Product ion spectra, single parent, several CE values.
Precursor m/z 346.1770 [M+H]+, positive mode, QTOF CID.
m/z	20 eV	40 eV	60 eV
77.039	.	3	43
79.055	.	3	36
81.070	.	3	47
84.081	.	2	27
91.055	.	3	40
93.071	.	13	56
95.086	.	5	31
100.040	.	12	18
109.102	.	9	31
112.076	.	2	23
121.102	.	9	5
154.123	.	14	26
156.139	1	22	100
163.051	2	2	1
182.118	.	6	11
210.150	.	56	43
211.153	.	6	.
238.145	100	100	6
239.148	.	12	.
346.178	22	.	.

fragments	210.150 C12H20NO2+, 182.118 C10H16NO2+, 156.139 C9H18NO+, 154.123 C9H16NO+, 112.076 C6H10NO+, 109.102 C8H13+, 95.086 C7H11+, 93.071 C7H9+
formula	C18H23N3O4
smiles	O=C(CCc1nc(-c2ccco2)no1)N1CCC(C2CCOC2)CC1
